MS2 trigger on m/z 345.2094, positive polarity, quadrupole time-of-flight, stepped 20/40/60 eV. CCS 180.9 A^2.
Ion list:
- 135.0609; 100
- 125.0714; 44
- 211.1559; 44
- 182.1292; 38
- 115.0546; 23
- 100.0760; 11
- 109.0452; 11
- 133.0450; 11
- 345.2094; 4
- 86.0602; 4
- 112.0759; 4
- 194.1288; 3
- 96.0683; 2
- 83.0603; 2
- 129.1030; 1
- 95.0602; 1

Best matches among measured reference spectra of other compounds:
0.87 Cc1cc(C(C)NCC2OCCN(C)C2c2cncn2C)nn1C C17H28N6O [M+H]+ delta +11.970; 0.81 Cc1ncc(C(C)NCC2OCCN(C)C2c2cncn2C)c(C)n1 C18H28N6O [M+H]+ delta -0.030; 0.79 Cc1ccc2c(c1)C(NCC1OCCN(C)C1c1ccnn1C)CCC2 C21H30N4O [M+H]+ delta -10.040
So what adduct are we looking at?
[M+H]+
What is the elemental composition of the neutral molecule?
C19H25FN4O
Which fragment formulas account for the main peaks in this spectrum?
211.1559 C10H19N4O+; 182.1292 C9H16N3O+; 135.0609 C9H8F+; 125.0714 C6H9N2O+; 115.0546 C9H7+
SMILES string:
O1CCN(C)C(c2ccnn2C)C1CNC1CCc2ccc(F)cc21
